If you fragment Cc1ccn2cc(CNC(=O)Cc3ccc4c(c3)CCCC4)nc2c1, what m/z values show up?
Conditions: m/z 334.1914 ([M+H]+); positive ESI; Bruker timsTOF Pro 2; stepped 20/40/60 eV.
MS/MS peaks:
145.0766 100
334.1919 55
119.0607 23
162.1029 8
92.0498 5
117.0701 4
Collision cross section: 190.9
